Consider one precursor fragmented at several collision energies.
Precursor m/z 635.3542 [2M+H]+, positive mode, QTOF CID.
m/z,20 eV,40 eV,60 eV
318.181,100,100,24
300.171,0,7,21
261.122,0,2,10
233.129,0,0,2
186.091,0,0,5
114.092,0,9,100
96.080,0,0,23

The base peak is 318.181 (C17H24N3O3+) when the collision energy is low and 114.092 (C6H12NO+) when it is high.
Molecular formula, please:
C17H23N3O3
Best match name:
N-cyclopropyl-3-[2-(3-hydroxypiperidin-1-yl)acetamido]benzamide
What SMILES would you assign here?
O=C(CN1CCCC(O)C1)Nc1cccc(C(=O)NC2CC2)c1
